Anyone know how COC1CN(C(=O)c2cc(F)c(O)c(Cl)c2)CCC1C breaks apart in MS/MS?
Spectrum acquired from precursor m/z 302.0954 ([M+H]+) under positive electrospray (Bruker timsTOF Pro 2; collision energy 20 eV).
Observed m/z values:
302.096 66 C14H18ClFNO3+
270.070 93 C13H14ClFNO2+
202.007 7 C8H6ClFNO2+
172.981 100 C7H3ClFO2+
130.123 3 C7H16NO+
98.097 35 C6H12N+
CCS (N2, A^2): 165.2
